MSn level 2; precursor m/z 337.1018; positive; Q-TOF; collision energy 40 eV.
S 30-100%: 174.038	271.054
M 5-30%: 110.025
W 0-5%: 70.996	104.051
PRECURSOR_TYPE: [M+H]+
Formula: C19H16N2O2S
Translate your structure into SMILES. O=C1C2C3C=CC(C3)C2C(=O)N1Cc1csc(-c2ccccc2)n1
